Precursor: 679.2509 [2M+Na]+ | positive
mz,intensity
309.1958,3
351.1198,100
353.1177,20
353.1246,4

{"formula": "C14H21ClN4O3", "instrument": "Bruker timsTOF Pro 2", "collision_energy": "20 eV", "ccs": "239.7"}
